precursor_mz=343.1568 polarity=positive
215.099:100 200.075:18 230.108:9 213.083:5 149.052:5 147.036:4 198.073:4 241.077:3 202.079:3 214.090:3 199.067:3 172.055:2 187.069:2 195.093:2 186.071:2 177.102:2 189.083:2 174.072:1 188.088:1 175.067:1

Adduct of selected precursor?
[M+H]+
Computed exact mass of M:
342.1492
Candidate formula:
C18H19FN4O2
Assign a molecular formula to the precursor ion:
C18H20FN4O2+
Structure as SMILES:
N#Cc1c(F)cccc1N1CCCC(O)(Cc2nc(C3CC3)no2)C1
Which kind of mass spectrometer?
Bruker timsTOF Pro 2
Which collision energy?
40 eV
Collision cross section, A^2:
173.9
